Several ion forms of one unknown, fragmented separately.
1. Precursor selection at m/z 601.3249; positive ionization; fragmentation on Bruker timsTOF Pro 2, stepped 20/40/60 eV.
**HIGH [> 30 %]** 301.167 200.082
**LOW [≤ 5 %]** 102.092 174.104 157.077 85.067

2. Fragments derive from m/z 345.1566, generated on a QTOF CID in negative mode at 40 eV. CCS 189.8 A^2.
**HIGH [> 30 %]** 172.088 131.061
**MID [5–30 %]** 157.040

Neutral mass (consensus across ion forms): 300.1588 from 601.3249 as [2M+H]+, 300.1584 from 345.1566 as [M+HCOO]-
1. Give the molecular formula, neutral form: C16H20N4O2
2. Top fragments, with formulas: from the [M+HCOO]- precursor, 172.088 C10H10N3-
3. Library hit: 3-(3-methyl-1-phenyl-1H-pyrazol-4-yl)-1-(oxan-3-yl)urea
4. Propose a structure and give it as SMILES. C(=O)(Nc1cn(-c2ccccc2)nc1C)NC1CCCOC1
